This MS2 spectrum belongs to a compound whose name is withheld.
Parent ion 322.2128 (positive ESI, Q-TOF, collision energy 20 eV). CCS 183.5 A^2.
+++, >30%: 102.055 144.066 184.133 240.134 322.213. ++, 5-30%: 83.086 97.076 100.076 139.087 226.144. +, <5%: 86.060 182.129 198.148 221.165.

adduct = [M+H]+
neutral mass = 321.2052
precursor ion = C17H28N3O3+
fragments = 240.134 C11H18N3O3+; 226.144 C12H20NO3+; 184.133 C10H18NO2+; 144.066 C6H10NO3+; 139.087 C7H11N2O+; 102.055 C4H8NO2+; 100.076 C5H10NO+; 97.076 C5H9N2+
diagnostic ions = 100.076 = methylene-morpholinium
formula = C17H27N3O3
rdbe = 6
groups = amide, morpholine, pyrazole
smiles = Cc1n[nH]c(C)c1C1COCCN1C(=O)COC1CCCCC1
name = 2-(cyclohexyloxy)-1-[3-(3,5-dimethyl-1H-pyrazol-4-yl)morpholin-4-yl]ethan-1-one
